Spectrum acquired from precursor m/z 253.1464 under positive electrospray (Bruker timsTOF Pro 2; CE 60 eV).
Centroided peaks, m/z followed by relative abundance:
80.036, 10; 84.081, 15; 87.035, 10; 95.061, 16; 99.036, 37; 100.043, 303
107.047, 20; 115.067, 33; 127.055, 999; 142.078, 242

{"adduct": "[M+H]+", "neutral_mass": "252.1386", "formula": "C12H17FN4O", "rdbe": "6", "groups": "lactam, aniline nitrogen, pyrimidine, aryl fluoride", "smiles": "CCc1ncnc(NC2CCC(=O)NC2C)c1F"}
